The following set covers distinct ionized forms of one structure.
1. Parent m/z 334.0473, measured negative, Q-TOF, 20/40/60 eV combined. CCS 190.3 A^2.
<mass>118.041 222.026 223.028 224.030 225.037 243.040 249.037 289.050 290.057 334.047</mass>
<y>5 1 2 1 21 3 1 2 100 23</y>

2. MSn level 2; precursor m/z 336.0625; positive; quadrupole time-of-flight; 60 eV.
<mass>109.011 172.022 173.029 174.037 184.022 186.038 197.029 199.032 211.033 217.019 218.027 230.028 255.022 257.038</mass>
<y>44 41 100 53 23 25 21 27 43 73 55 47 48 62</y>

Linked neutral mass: 335.0546 from 334.0473 as [M-H]-, 335.0552 from 336.0625 as [M+H]+
1. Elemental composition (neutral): C15H11F2N3O2S
2. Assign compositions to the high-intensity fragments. from the [M-H]- precursor, 290.057 C14H10F2N3S-
3. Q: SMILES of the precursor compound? O=C(O)c1ccc2nc(C=Cc3cnn(CC(F)F)c3)sc2c1
